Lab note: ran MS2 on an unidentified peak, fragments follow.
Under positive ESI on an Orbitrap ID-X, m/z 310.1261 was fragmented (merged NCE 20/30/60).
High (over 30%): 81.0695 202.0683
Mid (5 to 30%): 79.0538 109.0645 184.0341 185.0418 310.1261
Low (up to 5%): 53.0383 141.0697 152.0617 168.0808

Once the [M+H-H2O]+ adduct is accounted for, M = 310.1261 + 17.0033 = 327.1294 Da.
Taking C19H21NO2S from the 22 candidates at 5 ppm (+0.3 ppm error, RDBE 10).
Top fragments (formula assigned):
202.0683 C12H12NS+, loss of C7H8O
185.0418 C12H9S+, loss of C7H11NO
109.0645 C7H9O+, loss of C12H11NS
81.0695 C6H9+, loss of C13H11NOS
79.0538 C6H7+, loss of C13H13NOS
Bond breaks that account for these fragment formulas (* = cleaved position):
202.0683 *NCC(*)c1ccc(-c2cccs2)cc1
185.0418 *CC(*)c1ccc(-c2cccs2)cc1
109.0645 *C(=O)C1CC=CCC1
81.0695 *C1CC=CCC1
Note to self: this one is O=C(NCC(O)c1ccc(-c2cccs2)cc1)C1CC=CCC1, C19H21NO2S.
Configuration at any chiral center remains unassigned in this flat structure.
